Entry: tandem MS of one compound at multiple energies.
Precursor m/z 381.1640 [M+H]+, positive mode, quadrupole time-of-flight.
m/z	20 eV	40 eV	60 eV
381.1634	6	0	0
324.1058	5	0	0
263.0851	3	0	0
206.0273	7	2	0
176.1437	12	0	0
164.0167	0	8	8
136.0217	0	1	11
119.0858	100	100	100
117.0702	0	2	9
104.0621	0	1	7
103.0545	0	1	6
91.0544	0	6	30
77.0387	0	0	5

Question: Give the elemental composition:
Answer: C22H24N2O2S
Question: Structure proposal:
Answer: c1cccc2c1NC(=O)C(CC(=O)N(Cc1ccc(C)c(C)c1)C1CC1)S2
